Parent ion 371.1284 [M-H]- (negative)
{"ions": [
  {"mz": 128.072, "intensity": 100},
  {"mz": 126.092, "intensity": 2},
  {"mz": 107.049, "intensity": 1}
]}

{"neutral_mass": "372.1355", "formula": "C16H24N2O6S", "smiles": "COCC(NS(=O)(=O)N1CCC(C(=O)O)CC1)c1cccc(OC)c1", "name": "1-{[2-methoxy-1-(3-methoxyphenyl)ethyl]sulfamoyl}piperidine-4-carboxylic acid", "instrument": "Bruker timsTOF Pro 2", "collision_energy": "60 eV", "ccs": "181.0"}
